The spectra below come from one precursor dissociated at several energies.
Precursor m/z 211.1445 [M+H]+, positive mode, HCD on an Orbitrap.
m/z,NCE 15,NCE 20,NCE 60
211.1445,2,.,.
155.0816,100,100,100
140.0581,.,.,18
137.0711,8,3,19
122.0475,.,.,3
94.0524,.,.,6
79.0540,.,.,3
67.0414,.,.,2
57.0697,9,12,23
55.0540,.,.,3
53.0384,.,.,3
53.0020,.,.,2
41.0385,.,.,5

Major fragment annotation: 155.0816 C7H11N2O2+; 140.0581 C6H8N2O2+; 137.0711 C7H9N2O+; 57.0697 C4H9+. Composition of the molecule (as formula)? C11H18N2O2. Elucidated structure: CC(C)c1cc(C(=O)O)nn1C(C)(C)C.
